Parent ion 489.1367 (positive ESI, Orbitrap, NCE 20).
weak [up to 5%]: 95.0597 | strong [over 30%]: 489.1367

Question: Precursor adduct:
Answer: [M+H]+
Question: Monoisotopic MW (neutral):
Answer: 488.1300
Question: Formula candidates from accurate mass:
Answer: C21H24N6O4S2 (-1.3 ppm), C25H22F2O8 (+2.4 ppm), C16H28N2O13S (-3.7 ppm); 225 CHNOPSFCl formulas within 5 ppm
Question: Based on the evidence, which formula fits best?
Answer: C21H24N6O4S2
Question: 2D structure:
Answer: O=C(c1nnc(-c2csc(S(=O)(=O)N3CCN(c4ccccn4)CC3)c2)o1)N1CCCCC1
Question: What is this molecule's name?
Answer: 1-({4-[5-(PIPERIDINE-1-CARBONYL)-1,3,4-OXADIAZOL-2-YL]THIOPHEN-2-YL}SULFONYL)-4-(PYRIDIN-2-YL)PIPERAZINE
